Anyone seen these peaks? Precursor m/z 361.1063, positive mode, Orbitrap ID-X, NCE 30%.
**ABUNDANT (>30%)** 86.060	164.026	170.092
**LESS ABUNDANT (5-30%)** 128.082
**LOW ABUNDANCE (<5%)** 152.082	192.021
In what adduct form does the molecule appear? [M+H]+
Which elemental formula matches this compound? C17H17ClN4O3
Any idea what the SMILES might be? c1c(Cl)ccc2[nH]cc(CC(=O)N3CCOC(c4noc(C)n4)C3)c12
